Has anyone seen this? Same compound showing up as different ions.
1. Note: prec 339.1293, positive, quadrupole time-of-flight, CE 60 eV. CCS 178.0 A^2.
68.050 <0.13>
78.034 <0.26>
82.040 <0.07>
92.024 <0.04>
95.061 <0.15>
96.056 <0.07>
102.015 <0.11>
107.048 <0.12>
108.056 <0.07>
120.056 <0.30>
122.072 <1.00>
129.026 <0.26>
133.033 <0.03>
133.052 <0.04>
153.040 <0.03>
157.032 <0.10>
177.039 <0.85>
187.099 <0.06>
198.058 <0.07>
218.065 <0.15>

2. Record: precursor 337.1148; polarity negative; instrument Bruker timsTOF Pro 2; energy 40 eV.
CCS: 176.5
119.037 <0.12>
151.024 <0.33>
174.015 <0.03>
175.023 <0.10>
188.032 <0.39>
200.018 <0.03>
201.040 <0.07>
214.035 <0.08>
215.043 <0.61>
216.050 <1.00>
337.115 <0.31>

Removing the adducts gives 338.1220 from 339.1293 as [M+H]+; 338.1221 from 337.1148 as [M-H]-.
FORMULA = C13H13F3N8
FRAGMENTS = from the [M+H]+ precursor, 218.065 C7H7F3N5+, 122.072 C6H8N3+, 120.056 C6H6N3+, 95.061 C5H7N2+, 68.050 C4H6N+
SMILES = Cc1cc(NC2CCc3ncnn3C2)n2nc(C(F)(F)F)nc2n1
